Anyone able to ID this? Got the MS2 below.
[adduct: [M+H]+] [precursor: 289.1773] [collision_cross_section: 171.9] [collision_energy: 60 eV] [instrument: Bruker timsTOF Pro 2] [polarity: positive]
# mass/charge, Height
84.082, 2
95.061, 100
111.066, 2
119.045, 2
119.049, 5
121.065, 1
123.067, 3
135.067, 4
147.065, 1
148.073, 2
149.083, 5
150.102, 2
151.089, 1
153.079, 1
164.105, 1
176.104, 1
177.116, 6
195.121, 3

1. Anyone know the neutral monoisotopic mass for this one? 288.1699
2. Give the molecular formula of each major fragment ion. 149.083 C7H9N4+; 135.067 C6H7N4+; 95.061 C5H7N2+
3. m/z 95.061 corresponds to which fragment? C5H7N2+
4. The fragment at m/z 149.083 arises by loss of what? C7H12N2O
5. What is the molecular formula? C14H20N6O
6. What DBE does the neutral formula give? 8
7. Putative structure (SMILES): Cn1cc(CNc2cc(N3CCCC3CO)ncn2)cn1
